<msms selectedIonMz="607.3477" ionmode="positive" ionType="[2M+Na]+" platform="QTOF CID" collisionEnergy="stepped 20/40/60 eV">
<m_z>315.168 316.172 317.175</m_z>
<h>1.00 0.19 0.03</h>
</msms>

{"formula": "C16H24N2O3"}
